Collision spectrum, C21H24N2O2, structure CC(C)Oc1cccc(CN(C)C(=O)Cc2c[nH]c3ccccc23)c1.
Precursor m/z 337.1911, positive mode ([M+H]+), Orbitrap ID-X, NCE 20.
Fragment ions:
107.049 : 0.13 C7H7O+
130.065 : 0.08 C9H8N+
149.096 : 1.00 C10H13O+
180.138 : 0.16 C11H18NO+
236.107 : 0.77
278.154 : 0.33
295.144 : 0.67 C18H19N2O2+
337.191 : 0.47 C21H25N2O2+
